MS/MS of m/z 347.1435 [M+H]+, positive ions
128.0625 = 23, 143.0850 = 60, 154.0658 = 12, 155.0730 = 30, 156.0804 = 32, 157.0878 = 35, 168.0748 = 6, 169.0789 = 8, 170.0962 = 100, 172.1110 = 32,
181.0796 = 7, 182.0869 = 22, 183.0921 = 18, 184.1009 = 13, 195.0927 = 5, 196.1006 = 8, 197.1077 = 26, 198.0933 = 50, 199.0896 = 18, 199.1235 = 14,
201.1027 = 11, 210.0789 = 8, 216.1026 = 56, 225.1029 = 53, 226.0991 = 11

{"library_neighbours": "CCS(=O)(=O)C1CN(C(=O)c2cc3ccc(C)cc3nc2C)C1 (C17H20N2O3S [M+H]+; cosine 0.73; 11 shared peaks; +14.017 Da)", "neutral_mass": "346.1351", "formula": "C18H22N2O3S", "smiles": "CCOC(=O)c1cnc2c(C)cc(C)cc2c1N1CCS(=O)CC1", "instrument": "Bruker timsTOF Pro 2", "collision_energy": "60 eV", "ccs": "183.1"}
